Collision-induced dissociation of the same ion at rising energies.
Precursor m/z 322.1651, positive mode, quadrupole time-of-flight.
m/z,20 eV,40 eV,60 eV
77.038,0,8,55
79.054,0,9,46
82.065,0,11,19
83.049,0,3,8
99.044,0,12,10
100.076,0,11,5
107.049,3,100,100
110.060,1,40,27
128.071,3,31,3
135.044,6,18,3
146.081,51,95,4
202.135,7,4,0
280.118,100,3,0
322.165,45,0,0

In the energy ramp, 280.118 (C14H18NO5+) starts as the base peak and 107.049 (C7H7O+) ends as it.
adduct: [M+H]+
fragments: 280.118 C14H18NO5+, 146.081 C6H12NO3+, 135.044 C8H7O2+, 128.071 C6H10NO2+, 110.060 C6H8NO+, 107.049 C7H7O+, 100.076 C5H10NO+, 99.044 C5H7O2+
formula: C17H23NO5
smiles: CC(C)Oc1ccccc1CC(=O)N1CCC(O)(C(=O)O)CC1
